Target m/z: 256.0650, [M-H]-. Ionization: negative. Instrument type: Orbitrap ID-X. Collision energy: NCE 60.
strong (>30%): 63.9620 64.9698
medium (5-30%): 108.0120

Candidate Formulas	C11H15NO4S (+0.4 ppm), C9H9F2N5O2 (-0.6 ppm), C14H12ClN3 (+1.2 ppm), C9H17F2NOS2 (+1.2 ppm), C12H11N5S (-4.8 ppm); 11 CHNOPSFCl formulas within 5 ppm
Formula	C11H15NO4S
Smiles	Cc1cc(C(=O)O)cc(S(=O)(=O)N(C)C)c1C
